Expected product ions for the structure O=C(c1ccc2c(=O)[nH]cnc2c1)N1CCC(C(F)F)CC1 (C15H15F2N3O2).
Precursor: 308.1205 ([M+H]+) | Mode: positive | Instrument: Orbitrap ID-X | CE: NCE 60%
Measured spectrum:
mz,intensity,formula
79.054,10,C6H7+
100.055,6,C5H7FN+
104.049,4,
118.028,100,
130.028,5,C8H4NO+
134.077,4,C6H10F2N+
145.039,6,C8H5N2O+
146.047,8,C8H6N2O+
147.055,30,C8H7N2O+
163.050,38,
173.034,72,C9H5N2O2+
175.050,13,C9H7N2O2+
